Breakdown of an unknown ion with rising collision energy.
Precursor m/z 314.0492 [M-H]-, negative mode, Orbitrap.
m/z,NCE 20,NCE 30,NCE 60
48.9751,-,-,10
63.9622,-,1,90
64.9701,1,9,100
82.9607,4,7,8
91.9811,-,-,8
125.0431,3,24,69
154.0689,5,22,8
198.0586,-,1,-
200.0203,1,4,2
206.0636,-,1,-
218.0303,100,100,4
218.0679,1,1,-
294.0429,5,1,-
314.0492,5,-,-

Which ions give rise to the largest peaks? 125.0431 C7H9S-; 64.9701 HO2S-; 63.9622 O2S-
Which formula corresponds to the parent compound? C11H16F3NO2S2
What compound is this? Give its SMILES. O=S(=O)(CCC(F)(F)F)NCC(C)(C)c1ccsc1
